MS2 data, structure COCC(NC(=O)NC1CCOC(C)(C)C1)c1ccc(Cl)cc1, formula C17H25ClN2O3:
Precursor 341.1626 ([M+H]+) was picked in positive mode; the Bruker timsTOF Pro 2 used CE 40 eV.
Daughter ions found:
strong (>30%): 169.042 137.016
medium (5-30%): 134.073 105.070 139.031 74.061 95.086
CCS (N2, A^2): 269.8
